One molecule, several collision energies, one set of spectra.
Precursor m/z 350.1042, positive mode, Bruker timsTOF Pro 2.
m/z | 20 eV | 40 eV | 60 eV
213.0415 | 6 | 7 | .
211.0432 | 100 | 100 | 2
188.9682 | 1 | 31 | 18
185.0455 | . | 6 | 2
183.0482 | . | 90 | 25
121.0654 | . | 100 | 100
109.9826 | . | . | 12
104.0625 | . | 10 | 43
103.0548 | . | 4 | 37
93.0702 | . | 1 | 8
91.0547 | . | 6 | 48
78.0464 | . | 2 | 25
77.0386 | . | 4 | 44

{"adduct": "[M+H]+", "fragments": "211.0432 C10H11O3S+, 104.0625 C8H8+, 103.0548 C8H7+, 77.0386 C6H5+", "formula": "C15H18F3NO3S", "smiles": "Cc1cc(S(C)(=O)=O)cc(C(=O)N(CC(F)(F)F)C2CC2)c1C", "name": "N-cyclopropyl-5-methanesulfonyl-2,3-dimethyl-N-(2,2,2-trifluoroethyl)benzamide"}
